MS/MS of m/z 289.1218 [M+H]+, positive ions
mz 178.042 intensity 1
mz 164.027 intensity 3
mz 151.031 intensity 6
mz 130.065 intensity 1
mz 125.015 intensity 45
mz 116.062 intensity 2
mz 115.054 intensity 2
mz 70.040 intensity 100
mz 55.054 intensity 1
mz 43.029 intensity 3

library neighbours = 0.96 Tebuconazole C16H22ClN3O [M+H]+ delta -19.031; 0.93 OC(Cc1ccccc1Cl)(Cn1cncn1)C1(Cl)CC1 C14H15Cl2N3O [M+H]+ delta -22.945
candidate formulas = C15H17ClN4 (+1.2 ppm), C12H18ClFN4O (-2.8 ppm), C13H16N6S (-4.1 ppm); 18 CHNOPSFCl formulas within 5 ppm
formula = C15H17ClN4
fragments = 125.015 C7H6Cl+; 70.040 C2H4N3+
class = Halobenzenes
smiles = CCCCC(C#N)(Cn1cncn1)c1ccc(Cl)cc1
name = Myclobutanil
instrument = Orbitrap ID-X
collision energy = 60% (normalized)
